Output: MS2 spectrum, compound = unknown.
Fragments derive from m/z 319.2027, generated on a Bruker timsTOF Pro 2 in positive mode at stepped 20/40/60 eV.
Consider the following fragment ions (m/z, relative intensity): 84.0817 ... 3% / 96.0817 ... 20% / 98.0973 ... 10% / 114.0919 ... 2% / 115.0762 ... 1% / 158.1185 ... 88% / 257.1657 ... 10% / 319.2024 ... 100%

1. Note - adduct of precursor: [M+H]+
2. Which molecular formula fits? C18H26N2O3
3. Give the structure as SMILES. O=C(CN1CCCC(OCCO)C1)N1CCc2ccccc2C1
